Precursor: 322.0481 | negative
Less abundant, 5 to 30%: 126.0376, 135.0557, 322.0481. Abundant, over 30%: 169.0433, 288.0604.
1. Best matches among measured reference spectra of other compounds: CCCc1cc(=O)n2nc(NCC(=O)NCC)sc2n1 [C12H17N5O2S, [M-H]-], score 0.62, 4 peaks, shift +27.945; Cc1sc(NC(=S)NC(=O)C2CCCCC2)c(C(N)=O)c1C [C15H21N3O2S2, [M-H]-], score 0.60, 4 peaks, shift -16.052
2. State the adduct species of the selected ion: [M-H]-
3. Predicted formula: C14H14FN3OS2
4. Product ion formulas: 169.0433 C7H9N2OS-, 126.0376 C6H8NS-
5. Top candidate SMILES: Cc1sc(NC(=S)Nc2ccc(F)cc2)c(C(N)=O)c1C
6. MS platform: Orbitrap ID-X
7. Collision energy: 15% (normalized)
